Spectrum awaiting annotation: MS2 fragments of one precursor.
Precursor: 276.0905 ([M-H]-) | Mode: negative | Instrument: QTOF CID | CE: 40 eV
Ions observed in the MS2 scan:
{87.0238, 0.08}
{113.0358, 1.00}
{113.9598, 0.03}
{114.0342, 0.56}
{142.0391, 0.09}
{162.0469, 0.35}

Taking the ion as [M-H]-, the neutral mass is 276.0905 + 1.0073 = 277.0978 Da.
formula_candidates=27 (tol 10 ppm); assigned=C12H12FN5O2; error=+1.0 ppm; rdbe=9
Formulas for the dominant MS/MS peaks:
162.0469 C8H5FN3-, loss of C4H6N2O2
142.0391 C8H4N3-, loss of C4H7FN2O2
113.0358 C4H5N2O2-, loss of C8H6FN3
Putative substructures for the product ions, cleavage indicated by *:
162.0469 *c1cc(-n2ccnn2)ccc1F
142.0391 *c1ccc(-n2ccnn2)cc1*
113.0358 *C(=O)NCC(=O)NC
Everything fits CNC(=O)CNC(=O)c1cc(-n2ccnn2)ccc1F, a C12H12FN5O2 molecule.
